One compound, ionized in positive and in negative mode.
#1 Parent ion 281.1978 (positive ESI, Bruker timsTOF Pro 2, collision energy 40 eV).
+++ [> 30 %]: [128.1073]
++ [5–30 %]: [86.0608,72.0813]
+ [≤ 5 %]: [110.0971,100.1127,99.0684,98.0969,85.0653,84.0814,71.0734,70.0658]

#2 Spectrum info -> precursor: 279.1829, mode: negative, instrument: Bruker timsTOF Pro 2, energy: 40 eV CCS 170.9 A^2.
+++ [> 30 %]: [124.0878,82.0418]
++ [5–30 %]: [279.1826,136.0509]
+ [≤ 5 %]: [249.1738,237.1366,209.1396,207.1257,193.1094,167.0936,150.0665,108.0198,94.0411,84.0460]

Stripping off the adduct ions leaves 280.1905 from 281.1978 as [M+H]+; 280.1902 from 279.1829 as [M-H]-.
{"formula": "C14H24N4O2", "fragments": "from the [M+H]+ precursor, 128.1073 C7H14NO+; 98.0969 C6H12N+; 86.0608 C4H8NO+; 72.0813 C4H10N+; 71.0734 C4H9N+", "smiles": "CCCn1[nH]ccc1=NC(=O)CN1CCOCC(C)C1"}
